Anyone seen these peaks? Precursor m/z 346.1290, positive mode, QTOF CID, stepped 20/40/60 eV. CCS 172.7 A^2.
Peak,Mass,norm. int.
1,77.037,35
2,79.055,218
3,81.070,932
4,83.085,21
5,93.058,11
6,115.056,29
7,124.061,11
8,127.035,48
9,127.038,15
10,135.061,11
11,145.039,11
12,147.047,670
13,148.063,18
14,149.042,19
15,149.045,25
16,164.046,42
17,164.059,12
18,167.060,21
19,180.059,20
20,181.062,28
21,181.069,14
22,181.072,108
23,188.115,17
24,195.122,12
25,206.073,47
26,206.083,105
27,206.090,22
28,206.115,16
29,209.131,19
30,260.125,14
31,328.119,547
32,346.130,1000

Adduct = [M+H]+
Neutral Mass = 345.1210
Precursor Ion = C16H22F2NO3S+
Fragments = 328.119 C16H20F2NO2S+; 147.047 C6H11O2S+; 81.070 C6H9+
Neutral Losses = H2O (water) to 328.119
Diagnostic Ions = 77.037 = phenyl
Formula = C16H21F2NO3S
Rdbe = 6
Groups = sulfone; alcohol; tertiary amine; benzene ring; pyrrolidine; aryl fluoride
Smiles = O=S1(=O)CCC(CN2CC(O)CC2c2ccc(F)c(F)c2)CC1
Name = 4-{[2-(3,4-difluorophenyl)-4-hydroxypyrrolidin-1-yl]methyl}-1lambda6-thiane-1,1-dione
